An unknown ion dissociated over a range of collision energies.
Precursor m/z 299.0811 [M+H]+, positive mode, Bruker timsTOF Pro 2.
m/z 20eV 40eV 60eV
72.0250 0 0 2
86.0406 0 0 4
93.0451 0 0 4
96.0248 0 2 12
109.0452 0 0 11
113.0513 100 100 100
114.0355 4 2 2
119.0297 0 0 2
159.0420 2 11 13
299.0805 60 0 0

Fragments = 159.0420 C8H6F3+; 113.0513 C5H6FN2+; 109.0452 C7H6F+; 96.0248 C5H3FN+
Formula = C14H10F4N2O
Smiles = O=C(Cc1cccc(C(F)(F)F)c1)Nc1ccncc1F
